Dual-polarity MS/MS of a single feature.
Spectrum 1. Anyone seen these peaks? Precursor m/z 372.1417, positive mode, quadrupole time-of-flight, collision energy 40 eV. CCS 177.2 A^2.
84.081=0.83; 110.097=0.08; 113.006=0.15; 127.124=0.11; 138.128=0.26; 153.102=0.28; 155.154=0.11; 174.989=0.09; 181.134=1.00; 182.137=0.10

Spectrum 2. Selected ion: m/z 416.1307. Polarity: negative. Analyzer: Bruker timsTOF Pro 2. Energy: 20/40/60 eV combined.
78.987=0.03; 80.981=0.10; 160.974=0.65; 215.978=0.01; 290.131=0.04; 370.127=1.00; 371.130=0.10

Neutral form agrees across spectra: 371.1344 from 372.1417 as [M+H]+; 371.1325 from 416.1307 as [M+HCOO]-.
Q: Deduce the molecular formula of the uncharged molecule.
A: C16H25N3O3S2
Q: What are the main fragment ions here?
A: from the [M+H]+ precursor, 181.134 C10H17N2O+, 155.154 C9H19N2+, 153.102 C8H13N2O+, 138.128 C9H16N+, 84.081 C5H10N+
Q: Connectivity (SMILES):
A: CC1C(N2CCCC2)CCN1C(=O)NCc1ccc(S(C)(=O)=O)s1
